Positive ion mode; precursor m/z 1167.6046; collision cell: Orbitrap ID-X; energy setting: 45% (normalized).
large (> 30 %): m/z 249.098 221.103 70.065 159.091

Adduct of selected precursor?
[M+H]+
Which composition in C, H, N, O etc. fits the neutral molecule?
C56H78N16O12
Identify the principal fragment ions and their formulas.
249.098 C11H13N4O3+; 221.103 C10H13N4O2+; 70.065 C4H8N+
Unsaturation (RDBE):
26
Elucidated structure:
CCNC(=O)C1CCCN1C(=O)C(CCCN=C(N)N)NC(=O)C(CC(C)C)NC(=O)C(C)NC(=O)C(Cc1ccc(O)cc1)NC(=O)C(CO)NC(=O)C(Cc1c[nH]c2ccccc12)NC(=O)C(Cc1cnc[nH]1)NC(=O)C1CCC(=O)N1
What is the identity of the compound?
Alarelin
